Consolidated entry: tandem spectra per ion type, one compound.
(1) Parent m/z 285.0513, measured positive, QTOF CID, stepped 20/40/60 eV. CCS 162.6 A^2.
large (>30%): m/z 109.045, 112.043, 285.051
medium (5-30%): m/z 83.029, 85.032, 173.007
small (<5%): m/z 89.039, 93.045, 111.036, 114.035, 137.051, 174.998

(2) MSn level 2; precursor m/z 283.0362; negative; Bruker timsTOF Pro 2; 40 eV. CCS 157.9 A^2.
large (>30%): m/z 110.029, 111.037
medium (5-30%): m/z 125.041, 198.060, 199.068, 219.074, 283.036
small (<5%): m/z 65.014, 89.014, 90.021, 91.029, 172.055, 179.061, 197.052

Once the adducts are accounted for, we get 284.0440 from 285.0513 as [M+H]+, 284.0435 from 283.0362 as [M-H]-.
1. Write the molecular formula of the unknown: C12H10F2N2O2S
2. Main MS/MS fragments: from the [M+H]+ precursor, 174.998 C5H4FN2O2S+, 173.007 C7H6FO2S+, 109.045 C7H6F+, 93.045 C5H5N2+
3. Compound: 4-fluoro-N-(3-fluoropyridin-4-yl)-3-methylbenzene-1-sulfonamide
4. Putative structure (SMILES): Cc1cc(S(=O)(=O)Nc2ccncc2F)ccc1F
